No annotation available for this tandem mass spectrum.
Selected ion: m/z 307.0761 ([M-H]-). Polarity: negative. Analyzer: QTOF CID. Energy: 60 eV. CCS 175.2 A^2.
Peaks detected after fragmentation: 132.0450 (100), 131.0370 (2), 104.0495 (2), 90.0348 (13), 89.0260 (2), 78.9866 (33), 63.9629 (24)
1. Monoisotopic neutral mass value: 308.0831
2. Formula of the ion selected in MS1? C14H15N2O4S-
3. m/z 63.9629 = O2S-
4. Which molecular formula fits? C14H16N2O4S
5. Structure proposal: Cc1ccc2oc(C(=O)NC3(C)CCS(=O)(=O)C3)cc2n1
